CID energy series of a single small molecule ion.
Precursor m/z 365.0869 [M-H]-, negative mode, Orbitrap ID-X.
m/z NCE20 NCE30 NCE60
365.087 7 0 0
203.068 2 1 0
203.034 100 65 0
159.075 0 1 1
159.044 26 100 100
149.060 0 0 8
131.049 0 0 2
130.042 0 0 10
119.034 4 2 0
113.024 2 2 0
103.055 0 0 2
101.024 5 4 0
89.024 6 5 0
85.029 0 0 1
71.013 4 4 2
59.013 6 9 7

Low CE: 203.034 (C11H7O4-) most intense. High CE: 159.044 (C10H7O2-) most intense.
Q: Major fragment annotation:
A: 203.034 C11H7O4-; 159.044 C10H7O2-; 130.042 C9H6O-
Q: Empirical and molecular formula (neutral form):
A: C17H18O9
Q: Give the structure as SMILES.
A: O=C(O)C=Cc1cc2ccoc2cc1OC1OC(CO)C(O)C(O)C1O
Q: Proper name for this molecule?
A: Psoralenoside
